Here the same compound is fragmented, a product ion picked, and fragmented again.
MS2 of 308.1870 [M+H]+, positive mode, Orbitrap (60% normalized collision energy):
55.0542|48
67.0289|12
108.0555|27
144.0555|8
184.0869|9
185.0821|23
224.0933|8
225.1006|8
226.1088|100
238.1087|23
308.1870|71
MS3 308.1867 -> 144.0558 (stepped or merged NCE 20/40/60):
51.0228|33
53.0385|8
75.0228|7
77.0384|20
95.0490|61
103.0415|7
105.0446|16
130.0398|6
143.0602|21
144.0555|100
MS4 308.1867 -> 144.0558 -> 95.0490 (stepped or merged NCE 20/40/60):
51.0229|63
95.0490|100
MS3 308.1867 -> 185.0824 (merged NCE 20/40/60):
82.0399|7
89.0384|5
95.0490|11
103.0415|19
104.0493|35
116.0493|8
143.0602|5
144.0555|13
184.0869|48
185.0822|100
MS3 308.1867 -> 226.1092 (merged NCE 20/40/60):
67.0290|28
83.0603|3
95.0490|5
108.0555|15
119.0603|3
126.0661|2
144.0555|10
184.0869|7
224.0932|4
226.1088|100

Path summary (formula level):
C18H22N5+ -(C8H13N)-> C10H9N4+
C18H22N5+ -(C6H10)-> C12H12N5+
Q: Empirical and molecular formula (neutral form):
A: C18H21N5
Q: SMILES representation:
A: C1(C)CCCCN1c1cc(C)nc2nc(-c3ccccc3)nn12
Q: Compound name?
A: 2-METHYL-1-{5-METHYL-2-PHENYL-[1,2,4]TRIAZOLO[1,5-A]PYRIMIDIN-7-YL}PIPERIDINE
